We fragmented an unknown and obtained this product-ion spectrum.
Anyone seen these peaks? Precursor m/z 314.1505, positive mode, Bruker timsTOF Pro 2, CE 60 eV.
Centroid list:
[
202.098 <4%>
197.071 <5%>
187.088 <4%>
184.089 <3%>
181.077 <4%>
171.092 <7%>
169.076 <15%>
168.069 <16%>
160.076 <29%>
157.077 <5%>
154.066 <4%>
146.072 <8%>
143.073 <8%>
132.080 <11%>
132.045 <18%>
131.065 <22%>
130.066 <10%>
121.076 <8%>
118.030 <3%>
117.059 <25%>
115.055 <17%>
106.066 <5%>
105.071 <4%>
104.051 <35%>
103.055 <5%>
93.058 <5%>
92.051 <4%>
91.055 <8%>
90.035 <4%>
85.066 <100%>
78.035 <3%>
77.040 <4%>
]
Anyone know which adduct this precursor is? [M+H]+. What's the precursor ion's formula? C17H20N3O3+. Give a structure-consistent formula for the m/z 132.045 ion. C8H6NO+. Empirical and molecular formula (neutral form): C17H19N3O3. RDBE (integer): 10. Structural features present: lactam, methoxy, benzene ring. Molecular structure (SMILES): COC1(c2nc(-c3cccc(N4CCCC4=O)c3)no2)CCC1.
